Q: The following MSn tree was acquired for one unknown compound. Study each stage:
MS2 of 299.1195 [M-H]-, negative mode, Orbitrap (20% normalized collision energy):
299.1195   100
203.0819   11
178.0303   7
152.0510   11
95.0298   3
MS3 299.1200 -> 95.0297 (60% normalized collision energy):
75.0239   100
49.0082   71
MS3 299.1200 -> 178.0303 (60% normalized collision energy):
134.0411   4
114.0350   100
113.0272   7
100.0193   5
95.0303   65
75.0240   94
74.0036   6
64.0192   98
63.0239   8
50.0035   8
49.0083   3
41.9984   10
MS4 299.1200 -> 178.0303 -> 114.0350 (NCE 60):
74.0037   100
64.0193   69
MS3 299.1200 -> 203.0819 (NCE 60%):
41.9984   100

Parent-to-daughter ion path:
C17H16FN2O2- -(C11H12N2O2)-> C6H4F-
C17H16FN2O2- -(C6H5F)-> C11H11N2O2-
Question: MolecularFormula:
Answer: C17H17FN2O2
Question: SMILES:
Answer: c1cccc(C(C)NC(=O)CNC(=O)c2cccc(F)c2)c1
